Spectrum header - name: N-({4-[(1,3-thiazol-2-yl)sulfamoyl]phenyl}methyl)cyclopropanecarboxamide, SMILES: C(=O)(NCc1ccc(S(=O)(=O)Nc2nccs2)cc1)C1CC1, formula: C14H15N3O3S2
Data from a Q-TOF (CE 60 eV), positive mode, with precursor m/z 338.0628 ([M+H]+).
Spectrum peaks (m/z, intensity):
77.039:21[C6H5+] 89.039:24[C7H5+] 99.001:15[C3H3N2S+] 100.010:100[C3H4N2S+] 118.065:23[C8H8N+] 128.049:13 128.060:15 146.059:14 146.969:13[C3H3N2OS2+] 162.038:69 189.048:23
CCS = 174.9
